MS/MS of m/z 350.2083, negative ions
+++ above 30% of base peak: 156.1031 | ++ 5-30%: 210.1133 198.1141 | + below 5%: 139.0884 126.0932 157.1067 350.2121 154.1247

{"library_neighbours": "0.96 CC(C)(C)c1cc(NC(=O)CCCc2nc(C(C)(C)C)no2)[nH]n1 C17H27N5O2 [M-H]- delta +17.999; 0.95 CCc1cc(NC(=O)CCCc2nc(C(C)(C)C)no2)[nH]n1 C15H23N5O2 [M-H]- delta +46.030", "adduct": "[M-H]-", "formula": "C18H29N3O4", "smiles": "CC(C)(C)c1noc(CCCC(=O)N2CCCC(CCC(=O)O)C2)n1", "instrument": "Bruker timsTOF Pro 2", "collision_energy": "40 eV", "ccs": "204.2"}
